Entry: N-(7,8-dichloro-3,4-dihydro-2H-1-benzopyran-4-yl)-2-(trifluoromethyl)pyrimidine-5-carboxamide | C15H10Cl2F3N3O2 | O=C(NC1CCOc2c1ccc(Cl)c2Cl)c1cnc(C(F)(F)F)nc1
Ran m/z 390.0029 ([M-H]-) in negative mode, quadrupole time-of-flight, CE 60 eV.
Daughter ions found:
> 30 %: m/z 147.017 [C5H2F3N2-], 160.956 [C6H3Cl2O-]
5–30 %: m/z 185.952 [C7H2Cl2NO-], 262.023, 298.000 [C12H4ClF3N3O-], 234.028, 149.975 [C7HClNO-]
≤ 5 %: m/z 77.015 [C4HN2-], 124.980 [C6H2ClO-], 68.996 [CF3-], 151.990 [C7H3ClNO-]
Collision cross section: 182.3
